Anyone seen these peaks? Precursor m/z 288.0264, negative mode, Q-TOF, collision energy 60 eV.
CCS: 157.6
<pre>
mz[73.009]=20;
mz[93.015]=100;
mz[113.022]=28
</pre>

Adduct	[M-H]-
Neutral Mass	289.0333
Candidate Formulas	C18H5F2NO (-0.8 ppm), C10H9F2N3O3S (+1.4 ppm), C9H8FN3O7 (-3.3 ppm), C14H12NO2PS (+3.6 ppm), C7H16ClN3O3S2 (+5.2 ppm); 50 CHNOPSFCl formulas within 10 ppm
Formula	C10H9F2N3O3S
Fragments	113.022 C6H3F2-
Smiles	o1nc(NS(=O)(=O)c2cc(F)ccc2F)nc1CC
